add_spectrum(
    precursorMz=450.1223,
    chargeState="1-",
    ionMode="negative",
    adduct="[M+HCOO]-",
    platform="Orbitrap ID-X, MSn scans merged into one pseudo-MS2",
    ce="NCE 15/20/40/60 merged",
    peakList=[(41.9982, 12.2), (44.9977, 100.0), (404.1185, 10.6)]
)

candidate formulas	C11H25FN5O6PS (-1.5 ppm), C13H23N7O4S2 (-3.0 ppm), C20H21ClFN3O3 (-3.6 ppm), C14H28ClNO8S (+4.2 ppm); 75 CHNOPSFCl formulas within 5 ppm
formula	C20H21ClFN3O3
smiles	COc1ccc(F)cc1C(=O)N1CCN(C(C(N)=O)c2ccc(Cl)cc2)CC1
name	2-(4-chlorophenyl)-2-[4-(5-fluoro-2-methoxybenzoyl)piperazin-1-yl]acetamide
